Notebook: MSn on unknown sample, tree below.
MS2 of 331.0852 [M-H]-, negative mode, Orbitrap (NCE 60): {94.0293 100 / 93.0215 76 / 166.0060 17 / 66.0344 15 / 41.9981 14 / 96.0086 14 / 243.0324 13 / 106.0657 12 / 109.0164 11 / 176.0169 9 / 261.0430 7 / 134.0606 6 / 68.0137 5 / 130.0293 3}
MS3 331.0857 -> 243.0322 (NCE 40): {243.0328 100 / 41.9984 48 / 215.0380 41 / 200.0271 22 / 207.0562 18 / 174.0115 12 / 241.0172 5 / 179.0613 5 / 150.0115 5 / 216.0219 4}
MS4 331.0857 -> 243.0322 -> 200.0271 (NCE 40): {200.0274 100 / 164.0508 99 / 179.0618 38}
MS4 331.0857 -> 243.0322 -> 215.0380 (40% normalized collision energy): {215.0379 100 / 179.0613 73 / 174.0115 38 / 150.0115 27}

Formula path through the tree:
C17H16ClN2O3- -(C4H8O2)-> C13H8ClN2O- -(CHNO)-> C12H7ClN-
C17H16ClN2O3- -(C4H8O2)-> C13H8ClN2O- -(CO)-> C12H8ClN2-
FORMULA: C17H17ClN2O3
SMILES: c1(OC2CCOC2)cc(C(=O)Nc2cc(Cl)ccc2C)ccn1
